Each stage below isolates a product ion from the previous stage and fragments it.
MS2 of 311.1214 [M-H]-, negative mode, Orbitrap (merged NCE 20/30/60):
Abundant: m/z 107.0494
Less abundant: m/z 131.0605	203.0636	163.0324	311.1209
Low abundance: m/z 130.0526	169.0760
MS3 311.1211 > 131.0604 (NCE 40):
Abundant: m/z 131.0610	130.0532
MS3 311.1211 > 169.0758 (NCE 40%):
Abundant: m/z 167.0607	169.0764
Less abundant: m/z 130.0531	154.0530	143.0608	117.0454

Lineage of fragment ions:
C18H19N2OS- -(C10H12OS)-> C8H7N2-
Suggest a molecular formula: C18H20N2OS
Can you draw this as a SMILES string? Cc1cccc(OCCCSCc2nc3ccccc3[nH]2)c1
